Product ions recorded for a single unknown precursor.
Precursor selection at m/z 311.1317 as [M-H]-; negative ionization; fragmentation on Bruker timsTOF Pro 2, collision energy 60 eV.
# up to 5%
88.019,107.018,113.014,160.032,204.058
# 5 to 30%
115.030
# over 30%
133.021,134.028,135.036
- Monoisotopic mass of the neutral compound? 312.1386
- Precursor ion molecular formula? C17H16FN4O-
- Identify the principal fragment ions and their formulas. 135.036 C7H4FN2-; 134.028 C7H3FN2-; 133.021 C7H2FN2-; 115.030 C7H3N2-; 113.014 C7HN2-
- Looking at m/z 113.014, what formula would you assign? C7HN2-
- From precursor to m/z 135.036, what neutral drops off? C10H12N2O
- Molecular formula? C17H17FN4O
- Calculate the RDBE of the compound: 11
- What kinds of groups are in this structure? amide; benzene ring; pyridine; imidazole; aryl fluoride
- Structure, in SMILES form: CCN(C(=O)c1cc(F)cc2[nH]cnc12)C(C)c1cccnc1
